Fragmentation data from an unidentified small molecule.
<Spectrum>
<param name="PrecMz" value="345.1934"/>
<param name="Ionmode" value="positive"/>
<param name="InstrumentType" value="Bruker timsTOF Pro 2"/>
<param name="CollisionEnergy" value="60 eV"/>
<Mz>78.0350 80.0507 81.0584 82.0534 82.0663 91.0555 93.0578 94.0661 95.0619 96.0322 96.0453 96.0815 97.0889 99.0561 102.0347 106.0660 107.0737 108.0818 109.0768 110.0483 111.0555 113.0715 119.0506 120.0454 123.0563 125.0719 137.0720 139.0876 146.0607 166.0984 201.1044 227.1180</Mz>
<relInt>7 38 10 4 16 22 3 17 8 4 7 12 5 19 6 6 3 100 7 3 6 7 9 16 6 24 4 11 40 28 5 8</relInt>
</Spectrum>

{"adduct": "[M+H]+", "neutral_mass": "344.1848", "fragments": "166.0984 C8H12N3O+, 146.0607 C9H8NO+, 125.0719 C6H9N2O+, 108.0818 C7H10N+, 99.0561 C4H7N2O+, 94.0661 C6H8N+, 91.0555 C7H7+, 80.0507 C5H6N+", "formula": "C18H24N4O3", "groups": "methoxy; tertiary amine; nitrile; urea; benzene ring; piperidine", "smiles": "COCCN1C(=O)NC2CN(CCOc3ccccc3C#N)CCC21"}
